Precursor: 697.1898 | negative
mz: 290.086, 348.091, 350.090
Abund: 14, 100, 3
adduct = [2M-H]-
formula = C17H19NO5S
smiles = CCc1ccccc1N(C)S(=O)(=O)c1ccc(OCC(=O)O)cc1
instrument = Bruker timsTOF Pro 2
collision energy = 20 eV
ccs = 249.6
